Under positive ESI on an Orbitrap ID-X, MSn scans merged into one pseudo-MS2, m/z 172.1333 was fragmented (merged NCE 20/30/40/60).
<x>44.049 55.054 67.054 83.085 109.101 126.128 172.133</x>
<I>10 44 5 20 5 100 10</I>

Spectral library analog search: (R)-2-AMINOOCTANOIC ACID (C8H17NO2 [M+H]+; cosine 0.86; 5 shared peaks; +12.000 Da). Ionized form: [M+H]+. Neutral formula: C9H17NO2. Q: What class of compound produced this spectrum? Carboxylic acids and derivatives. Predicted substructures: carboxylic acid, primary amine. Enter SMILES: NC(CC1CCCCC1)C(=O)O.
